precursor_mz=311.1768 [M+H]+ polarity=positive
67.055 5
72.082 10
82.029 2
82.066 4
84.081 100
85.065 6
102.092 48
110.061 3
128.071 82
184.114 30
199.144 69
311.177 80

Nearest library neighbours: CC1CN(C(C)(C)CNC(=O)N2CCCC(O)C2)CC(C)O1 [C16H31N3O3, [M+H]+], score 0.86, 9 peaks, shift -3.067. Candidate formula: C16H23FN2O3. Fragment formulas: 199.144 C10H19N2O2+, 184.114 C10H15FNO+, 128.071 C6H10NO2+, 102.092 C5H12NO+, 85.065 C5H9O+, 84.081 C5H10N+, 72.082 C4H10N+, 67.055 C5H7+. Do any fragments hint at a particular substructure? 84.081 = tetrahydropyridinium (piperidine type). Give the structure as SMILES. CCC(CNC(=O)N1CCCC(O)C1)Oc1ccccc1F. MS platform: Bruker timsTOF Pro 2. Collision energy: 20/40/60 eV combined. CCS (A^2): 171.0.
